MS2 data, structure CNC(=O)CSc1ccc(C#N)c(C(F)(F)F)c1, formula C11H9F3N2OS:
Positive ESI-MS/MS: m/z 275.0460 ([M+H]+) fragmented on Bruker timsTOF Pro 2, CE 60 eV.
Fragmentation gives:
strong (>30%): 146.007 152.032
medium (5-30%): 102.034 [C7H4N+] 125.021 132.025 145.027 [C7H4F3+] 194.996 196.004
weak (<5%): 107.030 120.004 134.040 [C8H5FN+] 139.023 170.021 [C8H3F3N+]
CCS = 161.3
